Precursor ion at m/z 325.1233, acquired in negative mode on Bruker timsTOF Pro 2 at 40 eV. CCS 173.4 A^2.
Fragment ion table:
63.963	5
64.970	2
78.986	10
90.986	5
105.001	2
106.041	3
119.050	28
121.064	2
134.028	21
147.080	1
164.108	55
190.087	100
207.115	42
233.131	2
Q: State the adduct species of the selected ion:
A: [M-H]-
Q: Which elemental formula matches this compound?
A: C15H22N2O4S
Q: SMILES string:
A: CC(CCc1ccc(O)cc1)NC(=O)N1CCS(=O)(=O)CC1
